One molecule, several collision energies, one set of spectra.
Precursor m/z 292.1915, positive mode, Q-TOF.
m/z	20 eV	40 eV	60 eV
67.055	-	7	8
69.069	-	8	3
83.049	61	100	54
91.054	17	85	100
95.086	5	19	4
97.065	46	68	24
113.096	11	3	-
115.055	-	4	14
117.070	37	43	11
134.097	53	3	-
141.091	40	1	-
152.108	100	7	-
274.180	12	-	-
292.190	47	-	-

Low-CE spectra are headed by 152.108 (C9H14NO+); high-CE spectra are headed by 91.054 (C7H7+).
Determine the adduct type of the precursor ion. [M+H]+. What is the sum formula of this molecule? C17H25NO3. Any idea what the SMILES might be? CC(C(=O)NC(CO)Cc1ccccc1)C1CCOCC1. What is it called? N-(1-hydroxy-3-phenylpropan-2-yl)-2-(oxan-4-yl)propanamide.
